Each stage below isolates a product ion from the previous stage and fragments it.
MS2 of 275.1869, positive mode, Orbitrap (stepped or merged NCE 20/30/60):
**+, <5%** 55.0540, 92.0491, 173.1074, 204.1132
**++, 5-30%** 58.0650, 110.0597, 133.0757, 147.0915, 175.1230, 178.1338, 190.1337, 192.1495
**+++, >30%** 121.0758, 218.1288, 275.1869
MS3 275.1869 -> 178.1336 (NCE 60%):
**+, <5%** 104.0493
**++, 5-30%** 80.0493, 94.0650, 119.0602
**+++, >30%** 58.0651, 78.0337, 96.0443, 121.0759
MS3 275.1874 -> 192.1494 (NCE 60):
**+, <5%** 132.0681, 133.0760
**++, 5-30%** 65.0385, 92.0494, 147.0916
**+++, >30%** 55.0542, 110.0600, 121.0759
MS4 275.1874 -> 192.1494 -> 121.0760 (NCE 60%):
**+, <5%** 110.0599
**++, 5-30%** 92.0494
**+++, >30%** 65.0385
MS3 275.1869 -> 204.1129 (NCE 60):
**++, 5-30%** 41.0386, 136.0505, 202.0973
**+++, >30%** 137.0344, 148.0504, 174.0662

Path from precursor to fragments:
C15H23N4O+ -(C5H7NO)-> C10H16N3+
C15H23N4O+ -(C4H5NO)-> C11H18N3+ -(C4H9N)-> C7H9N2+
C15H23N4O+ -(C4H9N)-> C11H14N3O+
Question: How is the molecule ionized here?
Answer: [M+H]+
Question: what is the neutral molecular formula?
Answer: C15H22N4O
Question: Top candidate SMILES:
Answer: C1CN(c2cccc(C)n2)CCC1NC(=O)NC1CC1
